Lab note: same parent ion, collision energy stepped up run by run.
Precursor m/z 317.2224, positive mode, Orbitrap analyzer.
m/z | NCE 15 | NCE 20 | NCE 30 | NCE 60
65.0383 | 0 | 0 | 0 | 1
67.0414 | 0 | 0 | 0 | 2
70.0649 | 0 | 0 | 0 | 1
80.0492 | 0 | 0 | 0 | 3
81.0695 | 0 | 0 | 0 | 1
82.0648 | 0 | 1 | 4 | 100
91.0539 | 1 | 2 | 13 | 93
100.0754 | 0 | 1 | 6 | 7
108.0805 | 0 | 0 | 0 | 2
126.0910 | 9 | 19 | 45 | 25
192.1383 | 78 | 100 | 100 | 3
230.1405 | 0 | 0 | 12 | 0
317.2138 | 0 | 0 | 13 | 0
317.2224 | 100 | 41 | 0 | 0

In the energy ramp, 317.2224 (C19H29N2O2+) starts as the base peak and 82.0648 (C5H8N+) ends as it.
Adduct	[M+H]+
Fragments	230.1405 C14H18N2O+; 192.1383 C12H18NO+; 126.0910 C7H12NO+; 91.0539 C7H7+; 82.0648 C5H8N+
Formula	C19H28N2O2
Smiles	O=C(CCC1CCNC1)N1CCC(COCc2ccccc2)C1
